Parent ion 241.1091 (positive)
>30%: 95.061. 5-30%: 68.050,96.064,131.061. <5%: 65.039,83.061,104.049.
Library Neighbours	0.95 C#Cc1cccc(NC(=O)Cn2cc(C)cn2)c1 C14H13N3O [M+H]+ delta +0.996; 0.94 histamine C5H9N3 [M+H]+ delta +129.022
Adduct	[M+H]+
Neutral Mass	240.1011
Formula	C13H12N4O
Fragments	131.061 C8H7N2+, 95.061 C5H7N2+
Smiles	Cc1cnn(CC(=O)Nc2ccc(C#N)cc2)c1
Instrument	Bruker timsTOF Pro 2
Collision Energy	40 eV
Ccs	161.3
